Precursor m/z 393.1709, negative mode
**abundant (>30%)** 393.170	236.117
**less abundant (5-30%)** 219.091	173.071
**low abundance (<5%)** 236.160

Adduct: [M-H]-
Formula: C25H22N4O
Fragments: 236.117 C15H14N3-, 219.091 C15H11N2-, 173.071 C10H9N2O-
Groups: amide; benzene ring; indole; imidazole
Smiles: O=C(Cn1ccc2ccccc21)NC(Cc1ccccc1)c1nc2ccccc2[nH]1
Instrument: Orbitrap ID-X
Collision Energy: NCE 20%
